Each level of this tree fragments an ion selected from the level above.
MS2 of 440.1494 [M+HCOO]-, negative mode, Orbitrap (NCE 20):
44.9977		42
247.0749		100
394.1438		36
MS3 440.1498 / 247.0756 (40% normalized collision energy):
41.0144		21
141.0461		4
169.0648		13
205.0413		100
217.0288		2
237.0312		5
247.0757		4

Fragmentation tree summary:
C22H23ClN5O3-, minus C10H11NO3 gives C12H12ClN4-
Formula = C21H22ClN5O
Smiles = CC(NC(=O)N1CCn2c(Cc3ccccc3Cl)nnc2C1)c1ccccc1
